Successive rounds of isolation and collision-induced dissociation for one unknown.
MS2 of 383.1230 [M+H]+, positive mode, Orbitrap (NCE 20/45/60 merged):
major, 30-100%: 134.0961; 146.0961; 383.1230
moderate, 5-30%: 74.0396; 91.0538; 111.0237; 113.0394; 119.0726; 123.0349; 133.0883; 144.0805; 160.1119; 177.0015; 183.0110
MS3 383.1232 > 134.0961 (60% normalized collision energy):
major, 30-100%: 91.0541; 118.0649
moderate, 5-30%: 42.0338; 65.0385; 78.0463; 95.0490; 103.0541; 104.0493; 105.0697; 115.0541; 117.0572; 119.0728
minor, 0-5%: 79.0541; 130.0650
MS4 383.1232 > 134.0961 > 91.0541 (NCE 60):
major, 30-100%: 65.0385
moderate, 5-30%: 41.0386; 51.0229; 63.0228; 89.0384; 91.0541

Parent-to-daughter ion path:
C18H21F2N2O3S+ -(C9H9F2NO3S)-> C9H12N+ -(C2H5N)-> C7H7+
- Neutral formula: C18H20F2N2O3S
- SMILES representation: CN1CCN(S(=O)(=O)c2ccccc2OC(F)F)C(c2ccccc2)C1
